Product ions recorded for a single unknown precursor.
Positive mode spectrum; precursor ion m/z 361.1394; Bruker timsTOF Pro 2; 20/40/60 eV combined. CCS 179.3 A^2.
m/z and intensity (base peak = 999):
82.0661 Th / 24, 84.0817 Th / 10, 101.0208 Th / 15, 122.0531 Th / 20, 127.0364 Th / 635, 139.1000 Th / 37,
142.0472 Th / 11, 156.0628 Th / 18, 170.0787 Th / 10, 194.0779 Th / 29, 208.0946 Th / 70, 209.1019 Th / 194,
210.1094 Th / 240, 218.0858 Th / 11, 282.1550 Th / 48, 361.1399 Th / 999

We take [M+H]+, so the intact neutral weighs 361.1394 - 1.0073 = 360.1321 Da.
Accurate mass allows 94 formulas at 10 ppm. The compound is C16H22F2N2O3S (+0.6 ppm, 6 rings plus double bonds).
The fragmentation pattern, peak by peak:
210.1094 C12H14F2N+, loss of C4H9NO3S
208.0946 C12H12F2N+, loss of C4H11NO3S
139.1000 C8H13NO+, loss of C8H10F2NO2S
127.0364 C7H5F2+, loss of C9H18N2O3S
Substructures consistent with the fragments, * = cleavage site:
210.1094 *C1CCCN(Cc2c(F)cccc2F)C1
208.0946 *C1CCCN(Cc2c(F)cccc2F)C1
127.0364 *Cc1c(F)cccc1F
Note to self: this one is CC(C(=O)NC1CCCN(Cc2c(F)cccc2F)C1)S(C)(=O)=O, C16H22F2N2O3S.
